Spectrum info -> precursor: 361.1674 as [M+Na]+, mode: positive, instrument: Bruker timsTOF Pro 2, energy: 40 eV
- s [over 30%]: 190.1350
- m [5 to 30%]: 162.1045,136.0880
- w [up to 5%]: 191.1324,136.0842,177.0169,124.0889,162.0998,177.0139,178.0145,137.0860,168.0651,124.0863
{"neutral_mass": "338.1776", "precursor_ion": "C16H26N4NaO2S+", "fragments": "190.1350 C11H16N3+; 136.0880 C7H10N3+", "formula": "C16H26N4O2S", "rdbe": "6", "groups": "sulfonamide; piperidine; pyrimidine", "smiles": "Cc1cnc(N2CCCC(S(=O)(=O)NC3CCCC3)C2)nc1C"}
